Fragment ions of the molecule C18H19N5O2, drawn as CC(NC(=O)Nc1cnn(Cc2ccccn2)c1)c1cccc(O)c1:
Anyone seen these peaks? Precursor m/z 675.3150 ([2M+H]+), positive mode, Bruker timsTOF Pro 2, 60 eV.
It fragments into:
above 30% of base peak: m/z 121.065 [C8H9O+],201.079 [C10H9N4O+],218.103 [C10H12N5O+]
5-30%: m/z 217.110 [C11H13N4O+]
below 5%: m/z 92.051 [C6H6N+]
CCS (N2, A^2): 242.1
